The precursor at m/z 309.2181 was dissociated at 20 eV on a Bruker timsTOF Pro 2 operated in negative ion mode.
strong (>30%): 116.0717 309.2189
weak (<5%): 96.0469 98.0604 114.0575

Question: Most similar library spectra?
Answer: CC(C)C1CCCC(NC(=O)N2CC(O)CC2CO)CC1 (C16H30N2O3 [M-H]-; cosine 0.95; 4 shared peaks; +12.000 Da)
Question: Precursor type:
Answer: [M-H]-
Question: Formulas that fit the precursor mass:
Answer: C17H30N2O3 (-0.9 ppm), C12H31ClN6O (+1.9 ppm), C15H29F3N2O (+7.0 ppm); 12 CHNOPSFCl formulas within 10 ppm
Question: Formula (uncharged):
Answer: C17H30N2O3
Question: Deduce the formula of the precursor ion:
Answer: C17H29N2O3-
Question: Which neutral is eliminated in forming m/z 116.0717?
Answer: C12H19NO
Question: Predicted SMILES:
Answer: O=C(NC1CCC2(CCCCC2)CC1)N1CC(O)CC1CO
